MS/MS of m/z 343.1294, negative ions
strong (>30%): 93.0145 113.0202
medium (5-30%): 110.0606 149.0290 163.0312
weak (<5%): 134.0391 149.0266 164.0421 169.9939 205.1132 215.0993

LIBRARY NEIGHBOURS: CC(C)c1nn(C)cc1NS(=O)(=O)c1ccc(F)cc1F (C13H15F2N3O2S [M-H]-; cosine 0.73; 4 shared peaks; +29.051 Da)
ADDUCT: [M-H]-
NEUTRAL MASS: 344.1370
FORMULA: C16H22F2N2O2S
FRAGMENTS: 163.0312 C8H4FN2O-, 113.0202 C6H3F2-, 93.0145 C6H2F-
NAME: 1-cyclopentyl-1-[(2,5-difluorophenyl)methyl]-3-(2-methanesulfinylethyl)urea
SMILES: CS(=O)CCNC(=O)N(Cc1cc(F)ccc1F)C1CCCC1
INSTRUMENT: Bruker timsTOF Pro 2
COLLISION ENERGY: 60 eV
CCS: 181.5
